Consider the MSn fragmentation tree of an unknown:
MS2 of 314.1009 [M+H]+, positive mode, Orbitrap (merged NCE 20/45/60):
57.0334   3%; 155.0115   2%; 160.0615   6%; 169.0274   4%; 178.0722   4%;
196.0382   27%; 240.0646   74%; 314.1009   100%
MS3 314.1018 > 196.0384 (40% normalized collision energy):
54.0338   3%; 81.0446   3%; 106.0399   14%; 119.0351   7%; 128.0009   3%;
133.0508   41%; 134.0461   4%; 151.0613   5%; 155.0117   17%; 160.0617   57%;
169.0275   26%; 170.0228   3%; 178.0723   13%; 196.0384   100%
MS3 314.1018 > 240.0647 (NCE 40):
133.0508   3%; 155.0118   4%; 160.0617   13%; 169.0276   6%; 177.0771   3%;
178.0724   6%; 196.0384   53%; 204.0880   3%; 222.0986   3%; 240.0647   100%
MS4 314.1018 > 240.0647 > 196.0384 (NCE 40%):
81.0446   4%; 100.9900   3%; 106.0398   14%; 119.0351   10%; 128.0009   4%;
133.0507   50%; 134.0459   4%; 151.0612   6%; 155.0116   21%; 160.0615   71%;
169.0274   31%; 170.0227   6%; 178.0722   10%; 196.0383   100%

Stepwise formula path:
C12H17ClN5O3+ -(C5H10O3)-> C7H7ClN5+
C12H17ClN5O3+ -(C3H6O2)-> C9H11ClN5O+ -(C2H4O)-> C7H7ClN5+
1. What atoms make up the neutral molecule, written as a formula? C12H16ClN5O3
2. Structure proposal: OCC(O)Cn1cnc(Cl)c2nc(N3CCOCC3)nc1-2
